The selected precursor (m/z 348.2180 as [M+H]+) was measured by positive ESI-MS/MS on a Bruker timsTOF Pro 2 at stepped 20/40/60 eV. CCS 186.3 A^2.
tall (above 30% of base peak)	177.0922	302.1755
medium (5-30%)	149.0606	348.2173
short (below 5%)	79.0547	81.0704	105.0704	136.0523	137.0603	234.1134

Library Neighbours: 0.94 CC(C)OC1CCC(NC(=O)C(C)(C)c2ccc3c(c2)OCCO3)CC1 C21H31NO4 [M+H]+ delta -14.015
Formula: C20H29NO4
Fragments: 302.1755 C18H24NO3+, 177.0922 C11H13O2+, 149.0606 C9H9O2+
Rdbe: 7
Smiles: N(CCC1CC(OCC)C1)C(=O)C(C)(C)c1ccc2c(c1)OCCO2
